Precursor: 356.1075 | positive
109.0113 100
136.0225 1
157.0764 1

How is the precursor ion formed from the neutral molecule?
[M+H]+
Suggest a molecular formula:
C18H17N3O3S
Can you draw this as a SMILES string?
O=C(OCc1coc(-c2cccs2)n1)c1cccnc1N1CCCC1
MS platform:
Bruker timsTOF Pro 2
CE:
60 eV
CCS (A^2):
182.5
